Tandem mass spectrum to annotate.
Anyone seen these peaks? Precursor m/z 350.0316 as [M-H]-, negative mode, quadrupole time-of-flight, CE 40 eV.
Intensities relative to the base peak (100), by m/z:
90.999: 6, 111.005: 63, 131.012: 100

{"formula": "C16H9ClF3N3O", "smiles": "O=C(Nc1ccnn1-c1ccc(Cl)cc1)c1c(F)cc(F)cc1F"}
